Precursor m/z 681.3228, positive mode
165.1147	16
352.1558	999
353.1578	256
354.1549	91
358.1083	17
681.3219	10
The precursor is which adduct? [2M+Na]+. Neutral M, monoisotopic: 329.1661. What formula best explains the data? C16H27NO4S. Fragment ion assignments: 352.1558 C16H27NNaO4S+. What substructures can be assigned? carboxylic acid; sulfonamide; pyrrolidine. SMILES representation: CC1(CS(=O)(=O)N2CCC3(C(=O)O)CCCC23)CCCCC1. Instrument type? Bruker timsTOF Pro 2. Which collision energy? stepped 20/40/60 eV. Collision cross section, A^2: 258.8.
